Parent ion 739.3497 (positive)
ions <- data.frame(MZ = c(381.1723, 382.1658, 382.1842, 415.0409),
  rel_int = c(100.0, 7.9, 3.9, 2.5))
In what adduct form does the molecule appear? [2M+Na]+. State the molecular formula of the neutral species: C19H23FN4O2. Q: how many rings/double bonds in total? 10. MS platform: Bruker timsTOF Pro 2. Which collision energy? 20 eV. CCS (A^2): 253.0.
